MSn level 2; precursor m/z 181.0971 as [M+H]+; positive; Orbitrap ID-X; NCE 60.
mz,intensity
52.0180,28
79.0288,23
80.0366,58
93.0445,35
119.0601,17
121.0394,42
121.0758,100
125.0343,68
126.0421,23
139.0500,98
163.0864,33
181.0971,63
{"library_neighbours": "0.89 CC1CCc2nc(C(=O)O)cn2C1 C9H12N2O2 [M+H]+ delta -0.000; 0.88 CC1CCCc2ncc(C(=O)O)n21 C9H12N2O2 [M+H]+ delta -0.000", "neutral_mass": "180.0899", "candidate_formulas": "C9H12N2O2 (-0.3 ppm), C4H13ClN6 (+4.5 ppm)", "formula": "C9H12N2O2", "precursor_ion": "C9H13N2O2+", "fragments": "139.0500 C6H7N2O2+, 125.0343 C5H5N2O2+, 121.0758 C7H9N2+, 121.0394 C6H5N2O+, 80.0366 C4H4N2+", "groups": "carboxylic acid, imidazole", "smiles": "CC1CCCc2nc(C(=O)O)cn21"}
